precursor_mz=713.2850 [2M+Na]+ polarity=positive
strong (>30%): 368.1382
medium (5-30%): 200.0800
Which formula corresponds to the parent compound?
C21H19N3O2
Peak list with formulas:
200.0800 C9H11N3NaO+
Substructures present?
amide, nitrile, benzene ring, pyridine
2D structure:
N#CCCCOc1cccnc1NC(=O)Cc1cccc2ccccc12
MS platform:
Bruker timsTOF Pro 2
Energy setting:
stepped 20/40/60 eV
Collision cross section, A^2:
262.2
